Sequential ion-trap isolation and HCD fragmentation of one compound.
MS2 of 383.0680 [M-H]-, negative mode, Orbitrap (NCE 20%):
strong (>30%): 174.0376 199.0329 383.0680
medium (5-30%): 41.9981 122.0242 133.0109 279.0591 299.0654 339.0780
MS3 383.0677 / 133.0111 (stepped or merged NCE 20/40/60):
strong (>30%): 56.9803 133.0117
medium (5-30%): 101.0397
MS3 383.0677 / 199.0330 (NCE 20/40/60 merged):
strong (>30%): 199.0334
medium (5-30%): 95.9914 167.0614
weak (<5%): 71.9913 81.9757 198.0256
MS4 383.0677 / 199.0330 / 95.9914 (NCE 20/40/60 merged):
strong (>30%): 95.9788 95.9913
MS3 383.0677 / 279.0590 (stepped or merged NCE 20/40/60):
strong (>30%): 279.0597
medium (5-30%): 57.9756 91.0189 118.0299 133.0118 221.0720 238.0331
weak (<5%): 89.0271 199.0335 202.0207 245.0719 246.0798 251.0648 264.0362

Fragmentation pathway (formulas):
C17H14F3N2O3S-, minus C12H11FN2OS gives C5H3F2O2-
C17H14F3N2O3S-, minus C6H7F3O3 gives C11H7N2S-, minus C7H5N gives C4H2NS-
- Elemental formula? C17H15F3N2O3S
- Candidate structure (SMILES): C(F)(F)(F)C1CN(C(=O)c2sc(C)nc2-c2ccccc2)CC1C(=O)O
